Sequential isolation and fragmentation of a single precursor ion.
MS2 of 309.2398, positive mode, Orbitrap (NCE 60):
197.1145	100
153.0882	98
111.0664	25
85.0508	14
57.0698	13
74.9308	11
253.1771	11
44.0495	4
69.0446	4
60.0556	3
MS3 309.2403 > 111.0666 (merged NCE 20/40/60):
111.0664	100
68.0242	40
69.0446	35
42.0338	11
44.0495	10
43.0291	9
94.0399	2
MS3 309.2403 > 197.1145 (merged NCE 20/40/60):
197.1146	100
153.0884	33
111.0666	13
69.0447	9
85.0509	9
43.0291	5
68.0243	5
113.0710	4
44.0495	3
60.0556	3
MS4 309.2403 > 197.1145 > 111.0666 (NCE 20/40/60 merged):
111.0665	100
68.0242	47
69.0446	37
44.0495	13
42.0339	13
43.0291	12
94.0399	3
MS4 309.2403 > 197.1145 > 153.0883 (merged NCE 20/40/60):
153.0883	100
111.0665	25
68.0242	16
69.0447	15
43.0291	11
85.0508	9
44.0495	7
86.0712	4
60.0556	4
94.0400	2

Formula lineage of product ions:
C15H29N6O+ -(C8H16)-> C7H13N6O+ -(C2H4O)-> C5H9N6+
Adduct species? [M+H]+. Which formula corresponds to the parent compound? C15H28N6O. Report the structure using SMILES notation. CCC(C)Nc1nc(NC(C)(C)C)nc(N2CCOCC2)n1.
